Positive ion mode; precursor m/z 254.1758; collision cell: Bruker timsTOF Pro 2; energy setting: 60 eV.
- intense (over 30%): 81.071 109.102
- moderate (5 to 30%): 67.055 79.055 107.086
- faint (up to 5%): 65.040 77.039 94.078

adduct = [M+H]+
formula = C14H23NO3
fragments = 109.102 C8H13+; 81.071 C6H9+; 67.055 C5H7+
smiles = CC(C)OC(=O)CNC(=O)C1CC2CCC1CC2
